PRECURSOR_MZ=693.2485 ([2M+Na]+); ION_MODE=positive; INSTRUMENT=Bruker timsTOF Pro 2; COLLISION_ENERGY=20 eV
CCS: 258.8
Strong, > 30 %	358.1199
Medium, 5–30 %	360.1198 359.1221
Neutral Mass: 335.1304
Formula: C16H21N3O3S
Fragments: 358.1199 C16H21N3NaO3S+
